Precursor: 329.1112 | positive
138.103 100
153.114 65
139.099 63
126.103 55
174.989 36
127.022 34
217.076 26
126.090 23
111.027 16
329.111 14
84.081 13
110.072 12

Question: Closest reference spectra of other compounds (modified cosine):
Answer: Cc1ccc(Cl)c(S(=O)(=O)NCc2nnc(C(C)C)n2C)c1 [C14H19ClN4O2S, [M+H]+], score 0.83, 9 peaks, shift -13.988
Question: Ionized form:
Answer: [M+H]+
Question: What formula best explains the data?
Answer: C13H20N4O2S2
Question: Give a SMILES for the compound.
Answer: Cc1sc(S(=O)(=O)NCc2nnc(C(C)C)n2C)cc1C
Question: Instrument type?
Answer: Bruker timsTOF Pro 2
Question: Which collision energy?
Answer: 40 eV
Question: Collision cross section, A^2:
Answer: 178.4
